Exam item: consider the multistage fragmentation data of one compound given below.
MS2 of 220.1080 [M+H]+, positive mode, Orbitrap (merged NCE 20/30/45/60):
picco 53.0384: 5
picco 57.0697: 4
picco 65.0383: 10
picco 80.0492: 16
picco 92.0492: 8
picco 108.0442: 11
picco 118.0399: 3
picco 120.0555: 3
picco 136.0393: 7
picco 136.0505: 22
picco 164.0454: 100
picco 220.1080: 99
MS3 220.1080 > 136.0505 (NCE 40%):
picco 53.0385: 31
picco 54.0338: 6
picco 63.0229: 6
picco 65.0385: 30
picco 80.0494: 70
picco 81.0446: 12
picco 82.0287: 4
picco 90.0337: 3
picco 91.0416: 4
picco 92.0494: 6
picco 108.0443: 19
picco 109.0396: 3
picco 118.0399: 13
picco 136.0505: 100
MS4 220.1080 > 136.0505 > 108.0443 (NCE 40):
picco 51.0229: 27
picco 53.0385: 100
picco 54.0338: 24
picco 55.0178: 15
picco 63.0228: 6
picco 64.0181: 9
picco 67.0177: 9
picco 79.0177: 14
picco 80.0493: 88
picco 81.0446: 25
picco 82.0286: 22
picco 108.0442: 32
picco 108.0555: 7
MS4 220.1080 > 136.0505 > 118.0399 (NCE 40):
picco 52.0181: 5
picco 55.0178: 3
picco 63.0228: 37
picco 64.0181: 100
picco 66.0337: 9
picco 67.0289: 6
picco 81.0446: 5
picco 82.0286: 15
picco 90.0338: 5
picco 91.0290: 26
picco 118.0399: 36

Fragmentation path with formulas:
C11H14N3O2+ -(C5H8O)-> C6H6N3O+ -(N2)-> C6H6NO+
C11H14N3O2+ -(C5H8O)-> C6H6N3O+ -(H2O)-> C6H4N3+
State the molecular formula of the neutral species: C11H13N3O2. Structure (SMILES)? CC(C)Cn1ncc2cc(C(=O)O)cnc21.
